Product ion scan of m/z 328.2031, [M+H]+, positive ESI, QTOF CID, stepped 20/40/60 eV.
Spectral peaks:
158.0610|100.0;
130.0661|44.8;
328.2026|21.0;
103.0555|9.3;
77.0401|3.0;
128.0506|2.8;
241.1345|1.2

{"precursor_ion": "C19H26N3O2+", "fragments": "158.0610 C10H8NO+; 130.0661 C9H8N+; 77.0401 C6H5+", "diagnostic_ions": "77.0401 = phenyl", "formula": "C19H25N3O2", "name": "1-methyl-4-[(2R,3R)-2-methyl-3-(morpholin-4-yl)pyrrolidine-1-carbonyl]-1H-indole", "smiles": "CC1C(N2CCOCC2)CCN1C(=O)c1cccc2c1ccn2C"}
